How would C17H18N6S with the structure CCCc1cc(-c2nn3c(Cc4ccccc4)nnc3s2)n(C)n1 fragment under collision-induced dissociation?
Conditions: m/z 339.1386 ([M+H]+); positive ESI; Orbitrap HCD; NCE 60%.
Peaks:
s [above 30% of base peak]	91.054 [C7H7+], 122.071, 135.066
m [5-30%]	68.049, 70.065, 80.049 [C5H6N+], 81.057, 95.060 [C5H7N2+], 117.057, 121.076 [C7H9N2+], 163.098, 167.064
